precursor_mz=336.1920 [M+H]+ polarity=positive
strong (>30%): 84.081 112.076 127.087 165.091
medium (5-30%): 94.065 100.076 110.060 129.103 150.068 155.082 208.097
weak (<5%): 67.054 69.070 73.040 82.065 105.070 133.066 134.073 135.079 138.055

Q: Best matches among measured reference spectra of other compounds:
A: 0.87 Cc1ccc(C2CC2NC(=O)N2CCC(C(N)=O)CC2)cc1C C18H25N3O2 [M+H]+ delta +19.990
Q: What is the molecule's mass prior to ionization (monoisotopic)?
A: 335.1845
Q: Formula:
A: C17H25N3O4
Q: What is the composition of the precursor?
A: C17H26N3O4+
Q: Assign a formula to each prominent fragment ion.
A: 165.091 C10H13O2+, 129.103 C6H13N2O+, 127.087 C6H11N2O+, 112.076 C6H10NO+, 84.081 C5H10N+
Q: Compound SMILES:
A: COc1ccc(CCNC(=O)N2CCCC(C(N)=O)C2)cc1OC
Q: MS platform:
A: Bruker timsTOF Pro 2
Q: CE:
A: 40 eV
Q: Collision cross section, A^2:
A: 168.8
